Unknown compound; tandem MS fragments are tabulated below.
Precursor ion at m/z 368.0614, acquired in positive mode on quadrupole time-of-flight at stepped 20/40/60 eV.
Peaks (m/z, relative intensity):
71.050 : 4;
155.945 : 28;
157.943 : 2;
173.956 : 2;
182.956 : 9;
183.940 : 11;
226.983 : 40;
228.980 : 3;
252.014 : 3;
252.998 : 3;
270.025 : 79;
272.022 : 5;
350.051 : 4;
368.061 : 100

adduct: [M+H]+
neutral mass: 367.0532
precursor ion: C15H19BrN3O3+
fragments: 270.025 C10H13BrN3O+, 226.983 C8H8BrN2O+, 183.940 C6H3BrNO+, 182.956 C6H4BrN2+, 155.945 C5H3BrN+
formula: C15H18BrN3O3
smiles: O=C(c1ccc(Br)cn1)N1CCN(C(=O)C2CCCO2)CC1
name: 1-(5-bromopyridine-2-carbonyl)-4-(oxolane-2-carbonyl)piperazine
